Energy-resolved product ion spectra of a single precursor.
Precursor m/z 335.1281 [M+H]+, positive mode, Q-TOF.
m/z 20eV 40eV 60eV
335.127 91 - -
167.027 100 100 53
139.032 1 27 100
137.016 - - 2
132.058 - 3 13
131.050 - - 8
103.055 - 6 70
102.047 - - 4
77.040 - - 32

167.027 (C9H8ClO+) is most intense at low collision energy but is overtaken by 139.032 (C8H8Cl+) at high collision energy.
FRAGMENTS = 167.027 C9H8ClO+; 139.032 C8H8Cl+; 103.055 C8H7+; 77.040 C6H5+
FORMULA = C16H19ClN4O2
SMILES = OC1(Cn2ccnn2)CCN(Cc2cc(Cl)cc3c2OCC3)C1
